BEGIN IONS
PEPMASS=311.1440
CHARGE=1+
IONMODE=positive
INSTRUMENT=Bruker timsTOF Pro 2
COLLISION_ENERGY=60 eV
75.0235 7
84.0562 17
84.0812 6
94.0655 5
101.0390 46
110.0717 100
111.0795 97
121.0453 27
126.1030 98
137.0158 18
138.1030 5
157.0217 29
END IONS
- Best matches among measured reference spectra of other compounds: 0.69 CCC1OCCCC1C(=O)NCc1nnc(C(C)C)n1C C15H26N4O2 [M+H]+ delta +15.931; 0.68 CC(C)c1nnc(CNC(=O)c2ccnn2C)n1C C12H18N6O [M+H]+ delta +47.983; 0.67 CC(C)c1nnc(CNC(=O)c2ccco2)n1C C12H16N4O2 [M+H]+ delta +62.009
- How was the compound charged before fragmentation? [M+H]+
- Determine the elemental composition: C15H20ClFN4
- Please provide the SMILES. n1nc(C(C)C)n(C)c1CNC(C)c1ccc(F)cc1Cl
